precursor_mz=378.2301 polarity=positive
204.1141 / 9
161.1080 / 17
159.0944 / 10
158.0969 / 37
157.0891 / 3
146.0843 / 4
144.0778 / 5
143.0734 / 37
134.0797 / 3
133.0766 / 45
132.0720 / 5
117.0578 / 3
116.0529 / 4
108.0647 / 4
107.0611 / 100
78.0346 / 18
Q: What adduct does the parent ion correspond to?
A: [M+H]+
Q: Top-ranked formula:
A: C22H27N5O
Q: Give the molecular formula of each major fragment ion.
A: 204.1141 C11H14N3O+; 161.1080 C10H13N2+; 158.0969 C11H12N+; 146.0843 C9H10N2+; 143.0734 C10H9N+; 133.0766 C8H9N2+; 107.0611 C6H7N2+; 78.0346 C5H4N+
Q: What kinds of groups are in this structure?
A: urea; benzene ring; pyridine; indole; piperidine
Q: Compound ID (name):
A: 3-[2-(4-methyl-1H-indol-3-yl)ethyl]-1-[1-(pyridin-2-yl)piperidin-4-yl]urea
Q: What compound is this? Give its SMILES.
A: C1CC(NC(=O)NCCc2c[nH]c3cccc(C)c23)CCN1c1ccccn1
Q: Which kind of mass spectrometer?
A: Bruker timsTOF Pro 2
Q: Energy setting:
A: 60 eV
